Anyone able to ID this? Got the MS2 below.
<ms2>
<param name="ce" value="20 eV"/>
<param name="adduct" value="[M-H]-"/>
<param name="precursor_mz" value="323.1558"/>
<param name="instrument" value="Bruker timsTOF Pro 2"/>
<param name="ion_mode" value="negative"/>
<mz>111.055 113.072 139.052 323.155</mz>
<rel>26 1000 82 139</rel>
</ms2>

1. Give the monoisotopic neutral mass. 324.1620
2. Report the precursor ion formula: C15H23N4O2S-
3. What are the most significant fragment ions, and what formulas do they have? 139.052 C6H7N2O2-; 113.072 C5H9N2O-
4. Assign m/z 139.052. C6H7N2O2-
5. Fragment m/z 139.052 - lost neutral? C9H16N2S
6. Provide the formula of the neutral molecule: C15H24N4O2S
7. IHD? 6
8. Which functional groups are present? amide; urea; thiazole
9. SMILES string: CC(NC(=O)NCC(=O)NC1CC1)c1nc(C(C)(C)C)cs1
